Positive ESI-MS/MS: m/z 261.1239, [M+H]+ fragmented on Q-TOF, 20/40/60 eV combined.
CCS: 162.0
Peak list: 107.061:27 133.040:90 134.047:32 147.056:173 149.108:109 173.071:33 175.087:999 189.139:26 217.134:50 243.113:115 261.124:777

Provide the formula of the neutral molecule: C14H16N2O3
Give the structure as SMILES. O=C(O)C1(C(=O)Nc2cnc3c(c2)CCCC3)CC1
